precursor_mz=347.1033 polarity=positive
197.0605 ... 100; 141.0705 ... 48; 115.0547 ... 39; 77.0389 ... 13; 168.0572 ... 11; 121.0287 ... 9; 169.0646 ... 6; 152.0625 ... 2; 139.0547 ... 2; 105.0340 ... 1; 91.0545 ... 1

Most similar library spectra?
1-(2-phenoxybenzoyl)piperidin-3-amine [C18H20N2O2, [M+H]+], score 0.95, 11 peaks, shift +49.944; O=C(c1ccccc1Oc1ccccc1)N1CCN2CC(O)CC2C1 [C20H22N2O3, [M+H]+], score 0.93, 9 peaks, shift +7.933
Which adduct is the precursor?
[M+H]+
What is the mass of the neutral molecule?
346.0954
Which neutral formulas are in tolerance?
C20H14N2O4 (+1.9 ppm), C10H20F2N4O3S2 (+4.4 ppm), C13H19FN4O2S2 (+7.7 ppm); 98 CHNOPSFCl formulas within 10 ppm
State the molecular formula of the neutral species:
C20H14N2O4
Molecular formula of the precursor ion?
C20H15N2O4+
Can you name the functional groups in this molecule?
amide; benzene ring
Molecular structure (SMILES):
O=C(Nc1ccc2oc(=O)[nH]c2c1)c1ccccc1Oc1ccccc1
Compound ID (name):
N-(2-oxo-2,3-dihydro-1,3-benzoxazol-5-yl)-2-phenoxybenzamide
Which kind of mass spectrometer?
Bruker timsTOF Pro 2
Collision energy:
60 eV
CCS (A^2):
187.8
